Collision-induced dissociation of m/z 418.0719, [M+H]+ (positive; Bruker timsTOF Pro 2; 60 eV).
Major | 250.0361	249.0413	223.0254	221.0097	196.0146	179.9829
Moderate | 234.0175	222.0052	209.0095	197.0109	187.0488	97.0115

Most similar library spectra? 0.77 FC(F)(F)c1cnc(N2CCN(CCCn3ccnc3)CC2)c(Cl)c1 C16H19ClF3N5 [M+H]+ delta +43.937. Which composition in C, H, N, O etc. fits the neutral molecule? C16H15ClF3N5OS. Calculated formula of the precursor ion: C16H16ClF3N5OS+. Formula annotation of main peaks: 250.0361 C9H8ClF3N3+; 209.0095 C7H5ClF3N2+; 179.9829 C6H2ClF3N+. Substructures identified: amide; pyridine; piperazine; trifluoromethyl; aryl chloride. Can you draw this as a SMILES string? C1CC1c1nnsc1C(=O)N1CCN(c2ncc(C(F)(F)F)cc2Cl)CC1.
